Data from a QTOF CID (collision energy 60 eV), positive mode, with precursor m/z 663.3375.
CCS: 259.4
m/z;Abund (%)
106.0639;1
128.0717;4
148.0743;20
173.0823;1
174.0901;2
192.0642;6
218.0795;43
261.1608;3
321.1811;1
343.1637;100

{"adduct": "[2M+Na]+", "formula": "C17H24N2O4", "smiles": "OC(=O)CC1CCCCN1C(=O)c1noc2c1CC(C)(C)CC2"}
